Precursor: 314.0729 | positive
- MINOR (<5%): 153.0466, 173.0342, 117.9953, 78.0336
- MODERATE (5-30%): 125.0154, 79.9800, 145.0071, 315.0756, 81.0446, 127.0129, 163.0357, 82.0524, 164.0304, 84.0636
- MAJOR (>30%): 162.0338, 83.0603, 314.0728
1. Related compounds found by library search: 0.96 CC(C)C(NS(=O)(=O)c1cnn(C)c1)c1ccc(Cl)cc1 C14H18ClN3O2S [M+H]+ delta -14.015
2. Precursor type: [M+H]+
3. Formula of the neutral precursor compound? C13H16ClN3O2S
4. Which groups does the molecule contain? sulfonamide, benzene ring, pyrazole, aryl chloride
5. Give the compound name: N-[1-(3-chlorophenyl)propyl]-1-methyl-1H-pyrazole-4-sulfonamide
6. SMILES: CCC(NS(=O)(=O)c1cnn(C)c1)c1cccc(Cl)c1
7. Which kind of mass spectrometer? Bruker timsTOF Pro 2
8. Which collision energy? stepped 20/40/60 eV
9. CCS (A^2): 166.3
